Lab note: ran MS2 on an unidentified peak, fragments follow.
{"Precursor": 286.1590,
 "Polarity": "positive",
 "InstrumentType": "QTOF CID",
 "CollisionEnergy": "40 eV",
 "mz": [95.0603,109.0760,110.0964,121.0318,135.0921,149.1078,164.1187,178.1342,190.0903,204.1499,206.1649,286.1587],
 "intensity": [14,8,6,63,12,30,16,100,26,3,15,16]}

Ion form [M+H]+; neutral M computed as 286.1590 - 1.0073 = 285.1517.
With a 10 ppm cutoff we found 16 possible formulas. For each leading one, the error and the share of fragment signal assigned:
C11H17F2N7 +1.3 ppm, 95%
C10H24FN3O3S -1.8 ppm, 32%
C13H23N3O2S +2.2 ppm, 100%
C8H18F3N7O -2.7 ppm, 80%
C18H20FNO -4.1 ppm, 25%
Peak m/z 206.1649 is consistent with C12H20N3+, a subformula of C13H23N3O2S but not of C11H17F2N7.
Highest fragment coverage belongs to C13H23N3O2S, which deviates by +2.2 ppm and has RDBE 4.
Diagnostic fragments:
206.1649 C12H20N3+, loss of CH4O2S
190.0903 C8H16NO2S+, loss of C5H8N2
178.1342 C10H16N3+, loss of C3H8O2S
164.1187 C9H14N3+, loss of C4H10O2S
149.1078 C9H13N2+, loss of C4H11NO2S
135.0921 C8H11N2+, loss of C5H13NO2S
121.0318 C4H9O2S+, loss of C9H15N3
109.0760 C6H9N2+, loss of C7H15NO2S
95.0603 C5H7N2+, loss of C8H17NO2S
Structural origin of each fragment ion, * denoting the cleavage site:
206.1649 *CCCN1CCCC(c2cc(C)[nH]n2)C1
178.1342 *CN1CCCC(c2cc(C)[nH]n2)C1
164.1187 *N1CCCC(c2cc(C)[nH]n2)C1
149.1078 *CCCC(C*)c1cc(C)[nH]n1
The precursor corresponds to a C13H23N3O2S species with structure Cc1cc(C2CCCN(CCCS(C)(=O)=O)C2)n[nH]1.
